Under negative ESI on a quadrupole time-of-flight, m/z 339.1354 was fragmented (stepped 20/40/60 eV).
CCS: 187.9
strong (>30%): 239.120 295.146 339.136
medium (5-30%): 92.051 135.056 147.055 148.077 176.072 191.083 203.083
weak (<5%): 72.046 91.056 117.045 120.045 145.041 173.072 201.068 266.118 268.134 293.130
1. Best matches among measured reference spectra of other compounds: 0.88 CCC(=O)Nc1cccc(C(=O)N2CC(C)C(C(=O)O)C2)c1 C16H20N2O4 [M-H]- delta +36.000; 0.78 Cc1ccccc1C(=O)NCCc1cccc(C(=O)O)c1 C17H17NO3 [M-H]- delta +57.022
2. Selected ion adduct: [M-H]-
3. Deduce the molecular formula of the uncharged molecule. C19H20N2O4
4. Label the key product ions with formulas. 295.146 C18H19N2O2-, 239.120 C15H15N2O-, 203.083 C11H11N2O2-, 191.083 C10H11N2O2-, 176.072 C10H10NO2-, 148.077 C9H10NO-, 147.055 C8H7N2O-, 135.056 C7H7N2O-
5. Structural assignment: CCC(=O)Nc1cccc(C(=O)NC(Cc2ccccc2)C(=O)O)c1
6. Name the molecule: 3-phenyl-2-[(3-propanamidophenyl)formamido]propanoic acid
